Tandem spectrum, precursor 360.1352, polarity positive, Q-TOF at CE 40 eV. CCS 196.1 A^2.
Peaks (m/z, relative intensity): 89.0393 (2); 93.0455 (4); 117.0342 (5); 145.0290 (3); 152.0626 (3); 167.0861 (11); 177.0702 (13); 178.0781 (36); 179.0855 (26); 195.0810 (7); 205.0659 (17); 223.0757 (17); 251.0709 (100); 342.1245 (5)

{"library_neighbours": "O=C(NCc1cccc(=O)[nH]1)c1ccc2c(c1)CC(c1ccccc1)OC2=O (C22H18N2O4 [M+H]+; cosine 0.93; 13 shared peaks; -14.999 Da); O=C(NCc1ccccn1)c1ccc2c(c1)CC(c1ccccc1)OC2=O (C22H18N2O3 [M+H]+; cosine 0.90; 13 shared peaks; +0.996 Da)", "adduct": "[M+H]+", "formula": "C21H17N3O3", "smiles": "O=C(NCc1ncccn1)c1ccc2c(c1)CC(c1ccccc1)OC2=O"}
